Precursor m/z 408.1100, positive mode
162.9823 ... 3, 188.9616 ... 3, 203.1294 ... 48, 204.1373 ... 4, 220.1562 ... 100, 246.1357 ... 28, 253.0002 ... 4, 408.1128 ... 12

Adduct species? [M+H]+. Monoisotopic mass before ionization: 407.1028. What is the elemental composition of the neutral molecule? C17H19Cl2N7O. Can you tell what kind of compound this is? Organoheterocyclic compounds > Pyrazolopyridines. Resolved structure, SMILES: Cc1nn(C)c2nc(NNC(=O)Nc3cc(Cl)nc(Cl)c3)cc(C(C)C)c12. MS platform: Orbitrap ID-X. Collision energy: NCE 20%.
